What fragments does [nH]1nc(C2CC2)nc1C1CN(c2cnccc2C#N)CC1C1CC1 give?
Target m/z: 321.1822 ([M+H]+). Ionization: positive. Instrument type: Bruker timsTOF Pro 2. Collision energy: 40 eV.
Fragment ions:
DOMINANT	110.0717 [C5H8N3+]	132.0570 [C7H6N3+]	136.0881 [C7H10N3+]	148.0877 [C8H10N3+]	170.0720 [C10H8N3+]	190.1346 [C11H16N3+]
INTERMEDIATE	122.0718 [C6H8N3+]	123.0796 [C6H9N3+]	160.0874 [C9H10N3+]	174.1032 [C10H12N3+]	195.0916 [C13H11N2+]	212.1194 [C13H14N3+]
